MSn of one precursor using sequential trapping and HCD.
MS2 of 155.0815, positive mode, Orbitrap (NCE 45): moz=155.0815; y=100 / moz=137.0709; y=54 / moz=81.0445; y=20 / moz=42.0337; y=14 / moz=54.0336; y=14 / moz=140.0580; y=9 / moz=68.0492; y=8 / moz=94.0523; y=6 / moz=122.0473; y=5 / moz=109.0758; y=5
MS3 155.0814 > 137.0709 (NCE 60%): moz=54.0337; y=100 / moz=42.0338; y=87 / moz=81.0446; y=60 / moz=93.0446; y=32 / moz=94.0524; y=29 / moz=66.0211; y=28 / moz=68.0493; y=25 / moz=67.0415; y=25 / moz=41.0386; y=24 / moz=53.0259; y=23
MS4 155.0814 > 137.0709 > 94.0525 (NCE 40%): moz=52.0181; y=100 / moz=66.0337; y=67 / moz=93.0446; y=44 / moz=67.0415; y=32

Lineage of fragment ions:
C7H11N2O2+ -(H2O)-> C7H9N2O+ -(C2H3O)-> C5H6N2+
1. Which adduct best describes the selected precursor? [M+H]+
2. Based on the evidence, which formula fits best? C7H10N2O2
3. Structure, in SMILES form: CCc1cc(C(=O)O)nn1C
